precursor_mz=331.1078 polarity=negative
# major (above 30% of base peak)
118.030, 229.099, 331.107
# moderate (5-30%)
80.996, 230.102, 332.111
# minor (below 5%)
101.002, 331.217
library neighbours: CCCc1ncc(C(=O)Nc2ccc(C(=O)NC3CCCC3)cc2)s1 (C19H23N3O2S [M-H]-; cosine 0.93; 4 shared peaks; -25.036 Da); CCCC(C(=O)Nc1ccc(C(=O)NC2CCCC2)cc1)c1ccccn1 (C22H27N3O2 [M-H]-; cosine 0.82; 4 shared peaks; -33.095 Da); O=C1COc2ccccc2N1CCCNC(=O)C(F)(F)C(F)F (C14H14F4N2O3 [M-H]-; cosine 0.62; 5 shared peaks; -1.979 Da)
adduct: [M-H]-
neutral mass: 332.1148
candidate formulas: C15H16F4N2O2 (+0.9 ppm), C10H19F3N4O3S (+6.3 ppm), C19H21ClO3 (-8.6 ppm), C11H12F4N8 (+8.9 ppm); 73 CHNOPSFCl formulas within 10 ppm
formula: C15H16F4N2O2
groups: amide, benzene ring, trifluoromethyl
smiles: O=C(NC1CCCC1)c1ccc(NC(=O)C(F)C(F)(F)F)cc1
instrument: Bruker timsTOF Pro 2
collision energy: 20/40/60 eV combined
ccs: 180.4
